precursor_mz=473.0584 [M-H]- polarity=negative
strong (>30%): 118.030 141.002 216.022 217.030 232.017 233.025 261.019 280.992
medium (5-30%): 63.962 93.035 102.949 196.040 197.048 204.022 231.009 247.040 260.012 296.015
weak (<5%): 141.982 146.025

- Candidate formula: C22H19ClN2O6S
- Can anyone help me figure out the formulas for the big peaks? 141.002 C6H5O2S-, 118.030 C7H4NO-, 63.962 O2S-
- Which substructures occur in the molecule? amide, methoxy, aniline nitrogen, sulfonamide, benzene ring, aryl chloride
- Putative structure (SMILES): COc1ccc(Cl)cc1N(CC(=O)Nc1ccc2c(c1)OCO2)S(=O)(=O)c1ccccc1
- MS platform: Orbitrap ID-X
- CE: NCE 60
